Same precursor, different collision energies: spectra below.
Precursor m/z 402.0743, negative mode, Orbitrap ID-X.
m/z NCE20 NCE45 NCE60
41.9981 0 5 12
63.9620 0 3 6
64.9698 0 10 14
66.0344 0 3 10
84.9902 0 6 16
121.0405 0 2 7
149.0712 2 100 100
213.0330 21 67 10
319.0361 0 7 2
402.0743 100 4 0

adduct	[M-H]-
fragments	213.0330 C8H9N2O3S-, 84.9902 CF3O-, 66.0344 C4H4N-, 64.9698 HO2S-, 41.9981 CNO-
formula	C16H16F3N3O4S
smiles	O=C1NCCCn2cc(S(=O)(=O)NCc3ccc(OC(F)(F)F)cc3)cc21
name	1-OXO-N-{[4-(TRIFLUOROMETHOXY)PHENYL]METHYL}-1H,2H,3H,4H,5H-PYRROLO[1,2-A][1,4]DIAZEPINE-8-SULFONAMIDE
